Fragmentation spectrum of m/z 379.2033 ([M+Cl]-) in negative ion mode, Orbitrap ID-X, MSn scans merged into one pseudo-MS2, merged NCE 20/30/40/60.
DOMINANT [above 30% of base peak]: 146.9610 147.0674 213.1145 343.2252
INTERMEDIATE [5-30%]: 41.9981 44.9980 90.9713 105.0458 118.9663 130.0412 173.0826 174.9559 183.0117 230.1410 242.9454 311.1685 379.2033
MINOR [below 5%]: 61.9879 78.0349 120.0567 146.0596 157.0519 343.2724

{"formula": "C18H28N6O", "smiles": "CCN(CC)CC(=O)NCC1CC(Nc2ncnc3cc(C)[nH]c23)C1", "name": "2-(diethylamino)-N-{[3-({6-methyl-5H-pyrrolo[3,2-d]pyrimidin-4-yl}amino)cyclobutyl]methyl}acetamide"}
